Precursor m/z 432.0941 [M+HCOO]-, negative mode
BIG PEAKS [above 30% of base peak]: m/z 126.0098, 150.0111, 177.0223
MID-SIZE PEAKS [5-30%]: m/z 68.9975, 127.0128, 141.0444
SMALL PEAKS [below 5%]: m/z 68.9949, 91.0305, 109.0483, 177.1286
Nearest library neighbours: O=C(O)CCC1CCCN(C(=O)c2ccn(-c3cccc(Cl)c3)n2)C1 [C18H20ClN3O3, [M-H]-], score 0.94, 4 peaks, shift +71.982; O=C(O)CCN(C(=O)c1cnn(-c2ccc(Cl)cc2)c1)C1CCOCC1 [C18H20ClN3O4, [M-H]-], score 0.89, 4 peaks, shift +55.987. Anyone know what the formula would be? C17H17ClF3N3O2. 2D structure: C1CN(C(=O)c2cnn(-c3cccc(Cl)c3)c2)CCC(O)(C(F)(F)F)C1. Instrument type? Bruker timsTOF Pro 2. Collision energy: 60 eV. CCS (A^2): 191.4.
